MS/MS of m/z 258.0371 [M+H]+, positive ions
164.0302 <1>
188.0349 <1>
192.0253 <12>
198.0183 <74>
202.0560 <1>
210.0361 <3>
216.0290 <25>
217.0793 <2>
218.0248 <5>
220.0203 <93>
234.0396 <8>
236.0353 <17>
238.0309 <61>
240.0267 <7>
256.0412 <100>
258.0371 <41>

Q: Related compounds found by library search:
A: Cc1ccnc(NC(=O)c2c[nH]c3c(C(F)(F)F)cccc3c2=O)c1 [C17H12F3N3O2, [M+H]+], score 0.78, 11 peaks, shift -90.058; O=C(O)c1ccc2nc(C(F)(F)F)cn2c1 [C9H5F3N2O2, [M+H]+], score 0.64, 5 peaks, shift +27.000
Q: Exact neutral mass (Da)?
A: 257.0300
Q: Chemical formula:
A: C11H6F3NO3
Q: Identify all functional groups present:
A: carboxylic acid, benzene ring, pyridine, trifluoromethyl
Q: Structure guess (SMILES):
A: O=C(O)c1c[nH]c2c(C(F)(F)F)cccc2c1=O
Q: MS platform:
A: Orbitrap ID-X
Q: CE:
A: 45% (normalized)
